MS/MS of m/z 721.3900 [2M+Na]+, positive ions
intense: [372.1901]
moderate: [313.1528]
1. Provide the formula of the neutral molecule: C18H27N3O4
2. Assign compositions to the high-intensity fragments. 372.1901 C18H27N3NaO4+, 313.1528 C16H22N2NaO3+
3. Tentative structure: COc1ccccc1CN(C)C(=O)CN1CCCC(O)(CC(N)=O)C1
4. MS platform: Bruker timsTOF Pro 2
5. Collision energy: 20/40/60 eV combined
6. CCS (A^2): 266.2
